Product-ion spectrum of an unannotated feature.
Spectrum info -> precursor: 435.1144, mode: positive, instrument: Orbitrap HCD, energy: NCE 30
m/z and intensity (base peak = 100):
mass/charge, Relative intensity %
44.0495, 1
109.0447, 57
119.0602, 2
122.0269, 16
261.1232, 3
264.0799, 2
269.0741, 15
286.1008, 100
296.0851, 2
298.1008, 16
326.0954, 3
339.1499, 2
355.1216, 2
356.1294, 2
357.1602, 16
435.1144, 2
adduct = [M+H]+
neutral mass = 434.1082
fragments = 298.1008 C16H16N3OS+; 286.1008 C15H16N3OS+; 269.0741 C15H13N2OS+; 122.0269 C3H8NO2S+
formula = C19H22N4O4S2
rdbe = 11
smiles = CCOc1cccc2sc(N(Cc3ccccn3)C(=O)CN(C)S(C)(=O)=O)nc12
